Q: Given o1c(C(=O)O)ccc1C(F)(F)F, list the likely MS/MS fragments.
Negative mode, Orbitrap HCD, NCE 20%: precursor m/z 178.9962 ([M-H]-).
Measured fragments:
strong (>30%): 114.9996 [C5HF2O-] 135.0058 [C5H2F3O-]
medium (5-30%): 87.0048 [C4HF2-]
weak (<5%): 65.0029 [C4HO-] 94.9935 [C5FO-] 178.9957 [C6H2F3O3-]
